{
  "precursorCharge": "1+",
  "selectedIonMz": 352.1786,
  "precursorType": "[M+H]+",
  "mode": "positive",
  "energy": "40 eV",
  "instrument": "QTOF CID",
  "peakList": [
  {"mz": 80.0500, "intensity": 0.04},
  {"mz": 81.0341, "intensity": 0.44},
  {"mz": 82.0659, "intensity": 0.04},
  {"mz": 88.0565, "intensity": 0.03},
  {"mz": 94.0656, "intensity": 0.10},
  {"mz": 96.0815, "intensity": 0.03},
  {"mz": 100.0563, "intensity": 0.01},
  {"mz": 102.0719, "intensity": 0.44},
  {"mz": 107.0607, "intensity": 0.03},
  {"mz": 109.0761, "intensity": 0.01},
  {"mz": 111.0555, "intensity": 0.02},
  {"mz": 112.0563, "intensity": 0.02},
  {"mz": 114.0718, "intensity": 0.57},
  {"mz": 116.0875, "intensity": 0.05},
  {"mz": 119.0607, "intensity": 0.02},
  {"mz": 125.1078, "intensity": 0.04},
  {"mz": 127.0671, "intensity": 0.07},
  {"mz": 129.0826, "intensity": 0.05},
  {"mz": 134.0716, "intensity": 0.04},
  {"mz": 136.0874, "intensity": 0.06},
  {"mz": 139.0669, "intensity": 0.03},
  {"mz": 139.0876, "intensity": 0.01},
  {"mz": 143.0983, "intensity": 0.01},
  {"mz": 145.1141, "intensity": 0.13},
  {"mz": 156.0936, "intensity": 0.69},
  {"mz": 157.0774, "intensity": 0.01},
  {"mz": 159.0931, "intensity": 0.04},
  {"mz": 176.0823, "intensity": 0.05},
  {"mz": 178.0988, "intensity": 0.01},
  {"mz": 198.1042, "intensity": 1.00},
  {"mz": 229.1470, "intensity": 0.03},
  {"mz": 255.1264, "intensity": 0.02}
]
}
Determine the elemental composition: C16H22FN5O3. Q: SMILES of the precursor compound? Cc1nc(CN2CC(F)CC2CN(C)C(=O)NCc2ccco2)no1.
